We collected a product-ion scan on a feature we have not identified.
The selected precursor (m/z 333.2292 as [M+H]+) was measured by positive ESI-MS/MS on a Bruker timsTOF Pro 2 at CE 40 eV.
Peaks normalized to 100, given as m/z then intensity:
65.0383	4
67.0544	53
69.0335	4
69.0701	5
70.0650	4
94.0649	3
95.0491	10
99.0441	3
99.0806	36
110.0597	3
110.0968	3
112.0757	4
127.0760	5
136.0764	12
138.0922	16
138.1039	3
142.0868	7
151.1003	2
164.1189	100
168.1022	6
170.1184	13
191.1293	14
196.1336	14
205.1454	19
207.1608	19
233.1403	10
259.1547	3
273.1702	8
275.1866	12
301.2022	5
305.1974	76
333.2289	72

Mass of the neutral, [M+H]+ basis: 333.2292 - 1.0073 = 332.2219 Da
Mass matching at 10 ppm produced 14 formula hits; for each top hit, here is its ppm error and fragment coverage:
C18H28N4O2 +2.1 ppm, 100%
C16H33N2O3P -2.9 ppm, 85%
C11H25FN10O +6.7 ppm, 83%
Assigned: C18H28N4O2; ppm error +2.1; rings + double bonds 7.
Fragments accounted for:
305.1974 C16H25N4O2+, loss of ethylene (C2H4)
207.1608 C11H19N4+, loss of C7H10O2
205.1454 C11H17N4+, loss of C7H12O2
164.1189 C9H14N3+, loss of C9H15NO2
138.0922 C8H12NO+, loss of C10H17N3O
99.0806 C6H11O+, loss of C12H18N4O
67.0544 C5H7+, loss of C13H22N4O2
Substructure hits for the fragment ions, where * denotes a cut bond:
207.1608 *N1CCn2c(C3CCCC3)nnc2C1C
205.1454 *N1CCn2c(C3CCCC3)nnc2C1C
99.0806 *C1(COC)CCC1
67.0544 *C1CCCC1
Candidate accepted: COCC1(C(=O)N2CCn3c(C4CCCC4)nnc3C2C)CCC1, C18H28N4O2.
